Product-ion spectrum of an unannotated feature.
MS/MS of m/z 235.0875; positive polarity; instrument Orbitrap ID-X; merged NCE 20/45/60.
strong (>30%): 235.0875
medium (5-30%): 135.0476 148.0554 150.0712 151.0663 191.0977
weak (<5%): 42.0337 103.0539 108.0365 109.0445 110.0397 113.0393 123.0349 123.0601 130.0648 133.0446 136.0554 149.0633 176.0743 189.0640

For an [M+H]+ ion, the uncharged species has mass 235.0875 - 1.0073 = 234.0802 Da.
Candidate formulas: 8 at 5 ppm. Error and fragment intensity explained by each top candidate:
C12H11FN2O2 -1.0 ppm, 95%
C7H12ClFN6 +2.7 ppm, 17%
C13H15O2P -3.2 ppm, 24%
The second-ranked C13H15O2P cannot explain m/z 109.0445, whereas C12H11FN2O2 assigns it as C7H6F+.
Formula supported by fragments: C12H11FN2O2, -1.0 ppm, RDBE 8.
Main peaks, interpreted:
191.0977 C11H12FN2+, loss of carbon dioxide (CO2)
176.0743 C10H9FN2+, loss of C2H3O2
Bond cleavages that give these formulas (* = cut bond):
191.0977 *c1c(C)nn(-c2ccc(F)cc2)c1C
Formula C12H11FN2O2 - structure Cc1nn(-c2ccc(F)cc2)c(C)c1C(=O)O.
